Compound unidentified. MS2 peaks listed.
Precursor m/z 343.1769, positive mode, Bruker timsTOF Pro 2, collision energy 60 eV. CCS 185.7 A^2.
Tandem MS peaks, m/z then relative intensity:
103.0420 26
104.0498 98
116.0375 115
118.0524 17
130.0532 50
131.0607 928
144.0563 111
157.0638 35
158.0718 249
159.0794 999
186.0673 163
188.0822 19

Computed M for [M+H]+: 343.1769 - 1.0073 = 342.1696
The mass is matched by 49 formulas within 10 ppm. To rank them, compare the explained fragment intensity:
C18H22N4O3 +1.3 ppm, 100%
C11H22N10OS -0.7 ppm, 94%
C16H19FN8 -6.0 ppm, 94%
C18H22F4N2 -6.7 ppm, 94%
The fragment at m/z 186.0673 argues against C16H19FN8, since only C18H22N4O3 gives a fit, namely C10H8N3O+.
With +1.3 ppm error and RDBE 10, C18H22N4O3 fits the fragments better than the alternatives.
Breaking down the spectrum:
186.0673 C10H8N3O+, loss of C8H15NO2
158.0718 C9H8N3+, loss of C9H15NO3
144.0563 C8H6N3+, loss of C10H17NO3
131.0607 C8H7N2+, loss of C10H16N2O3
104.0498 C7H6N+, loss of C11H17N3O3
The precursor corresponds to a C18H22N4O3 species with structure CNc1ncnc2cc(C(=O)N3CCOCC3C3CCCO3)ccc12.
